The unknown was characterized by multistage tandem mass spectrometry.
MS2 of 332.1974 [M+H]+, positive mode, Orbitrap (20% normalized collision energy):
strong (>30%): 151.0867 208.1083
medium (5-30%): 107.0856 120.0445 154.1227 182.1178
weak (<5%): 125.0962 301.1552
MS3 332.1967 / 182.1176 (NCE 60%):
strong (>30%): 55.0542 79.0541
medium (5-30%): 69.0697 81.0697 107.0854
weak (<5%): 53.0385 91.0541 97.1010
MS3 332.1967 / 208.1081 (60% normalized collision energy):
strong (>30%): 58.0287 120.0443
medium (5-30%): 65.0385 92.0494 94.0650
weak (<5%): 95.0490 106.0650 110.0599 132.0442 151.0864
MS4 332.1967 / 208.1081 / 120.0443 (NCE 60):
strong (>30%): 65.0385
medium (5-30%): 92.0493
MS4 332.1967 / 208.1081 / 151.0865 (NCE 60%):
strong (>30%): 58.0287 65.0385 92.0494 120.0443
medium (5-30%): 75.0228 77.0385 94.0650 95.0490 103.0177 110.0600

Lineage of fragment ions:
C18H26N3O3+, minus C8H10N2O gives C10H16NO2+
C18H26N3O3+, minus C8H12O gives C10H14N3O2+, minus C3H8N2O gives C7H6NO+
C18H26N3O3+, minus C8H12O gives C10H14N3O2+, minus C2H3NO gives C8H11N2O+
formula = C18H25N3O3
smiles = CNC(=O)c1ccc(NC(=O)CNC(=O)CCC2CCCC2)cc1
